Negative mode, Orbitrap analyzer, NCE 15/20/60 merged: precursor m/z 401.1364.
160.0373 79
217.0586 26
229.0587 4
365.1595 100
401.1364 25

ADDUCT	[M+Cl]-
FORMULA	C18H21F3N4O
FRAGMENTS	365.1595 C18H20F3N4O-, 160.0373 C7H5F3N-
SMILES	Cn1nccc1C1CCCN(CC(=O)Nc2cccc(C(F)(F)F)c2)C1
